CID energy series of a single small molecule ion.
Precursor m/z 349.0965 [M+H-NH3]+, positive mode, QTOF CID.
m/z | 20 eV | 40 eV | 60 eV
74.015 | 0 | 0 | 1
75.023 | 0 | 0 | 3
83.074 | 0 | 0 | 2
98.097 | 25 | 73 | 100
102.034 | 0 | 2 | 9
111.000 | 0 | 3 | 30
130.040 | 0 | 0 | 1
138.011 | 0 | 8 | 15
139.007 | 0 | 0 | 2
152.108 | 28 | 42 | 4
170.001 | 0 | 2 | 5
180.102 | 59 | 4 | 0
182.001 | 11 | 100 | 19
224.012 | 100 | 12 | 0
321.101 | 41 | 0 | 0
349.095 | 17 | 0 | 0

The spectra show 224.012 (C10H7ClNO3+) as the strongest signal at low energy, with 98.097 (C6H12N+) taking its place at high energy.
Main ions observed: 321.101 C16H18ClN2O3+, 224.012 C10H7ClNO3+, 182.001 C8H5ClNO2+, 180.102 C10H14NO2+, 152.108 C9H14NO+, 138.011 C7H5ClN+, 98.097 C6H12N+. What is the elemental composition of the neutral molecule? C17H20ClN3O4. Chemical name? 1-[3-(6-chloro-2-oxo-2,3-dihydro-1,3-benzoxazol-3-yl)-N-methylpropanamido]cyclopentane-1-carboxamide. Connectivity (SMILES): CN(C(=O)CCn1c(=O)oc2cc(Cl)ccc21)C1(C(N)=O)CCCC1.
